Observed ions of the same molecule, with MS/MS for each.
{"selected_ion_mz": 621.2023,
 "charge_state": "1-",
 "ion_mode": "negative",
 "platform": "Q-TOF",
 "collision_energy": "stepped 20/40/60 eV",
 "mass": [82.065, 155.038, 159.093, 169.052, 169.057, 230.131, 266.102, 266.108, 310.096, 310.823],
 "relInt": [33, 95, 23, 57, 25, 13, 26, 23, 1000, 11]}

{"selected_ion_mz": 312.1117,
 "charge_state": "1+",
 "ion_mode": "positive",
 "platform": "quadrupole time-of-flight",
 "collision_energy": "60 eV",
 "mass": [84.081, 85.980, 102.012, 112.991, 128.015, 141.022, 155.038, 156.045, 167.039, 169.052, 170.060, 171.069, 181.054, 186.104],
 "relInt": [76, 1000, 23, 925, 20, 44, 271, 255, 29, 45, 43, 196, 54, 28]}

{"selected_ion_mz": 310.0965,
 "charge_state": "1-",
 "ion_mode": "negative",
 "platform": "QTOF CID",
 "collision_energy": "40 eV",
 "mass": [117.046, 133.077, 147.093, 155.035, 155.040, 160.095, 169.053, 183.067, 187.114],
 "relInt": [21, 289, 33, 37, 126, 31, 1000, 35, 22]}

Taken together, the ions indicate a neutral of 311.1048 from 621.2023 as [2M-H]-; 311.1044 from 312.1117 as [M+H]+; 311.1038 from 310.0965 as [M-H]-.
Formula: C14H18ClN3O3
Fragments: from the [M-H]- precursor, 133.077 C8H9N2-
Smiles: CC(C(=O)O)N(C(=O)c1nc(C(C)C)ncc1Cl)C1CC1
